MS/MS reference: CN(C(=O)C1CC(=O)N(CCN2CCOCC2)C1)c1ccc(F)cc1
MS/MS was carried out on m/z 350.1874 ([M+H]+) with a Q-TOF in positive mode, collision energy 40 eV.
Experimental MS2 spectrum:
high (> 30 %): m/z 110.061 [C6H8NO+] / 263.120 [C14H16FN2O2+]
mid (5–30 %): m/z 152.051 [C8H7FNO+] / 220.078 [C12H11FNO2+] / 234.093 [C13H13FNO2+]
low (≤ 5 %): m/z 82.066 [C5H8N+] / 114.092 [C6H12NO+] / 138.072 [C8H9FN+] / 206.098 [C12H13FNO+] / 219.094 [C12H12FN2O+] / 350.188 [C18H25FN3O3+]
